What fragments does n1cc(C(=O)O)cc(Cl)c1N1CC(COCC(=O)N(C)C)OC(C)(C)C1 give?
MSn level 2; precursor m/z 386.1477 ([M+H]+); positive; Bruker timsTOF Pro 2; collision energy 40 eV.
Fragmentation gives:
mz = [386.150, 368.137, 314.091, 296.080, 283.086, 265.073, 241.038, 239.059, 227.059, 227.022, 223.027, 211.027, 203.082, 197.012, 193.016, 185.012, 175.051, 165.022, 142.087, 86.061]
intensity = [5, 9, 22, 10, 12, 3, 6, 17, 4, 4, 4, 100, 5, 7, 5, 41, 10, 7, 4, 38]
